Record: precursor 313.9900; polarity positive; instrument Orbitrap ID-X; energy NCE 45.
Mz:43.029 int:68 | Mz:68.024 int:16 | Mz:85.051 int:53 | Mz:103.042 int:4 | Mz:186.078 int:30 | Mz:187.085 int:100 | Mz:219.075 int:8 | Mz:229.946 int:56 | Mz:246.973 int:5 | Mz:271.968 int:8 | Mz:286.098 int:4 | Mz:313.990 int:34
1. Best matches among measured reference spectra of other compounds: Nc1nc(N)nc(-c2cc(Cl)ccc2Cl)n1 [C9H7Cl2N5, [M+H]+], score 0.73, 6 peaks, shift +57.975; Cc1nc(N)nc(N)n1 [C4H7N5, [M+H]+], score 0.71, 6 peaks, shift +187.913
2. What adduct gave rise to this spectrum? [M+H]+
3. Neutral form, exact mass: 312.9824
4. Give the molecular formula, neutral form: C9H8IN5
5. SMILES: Nc1nc(N)nc(-c2ccc(I)cc2)n1
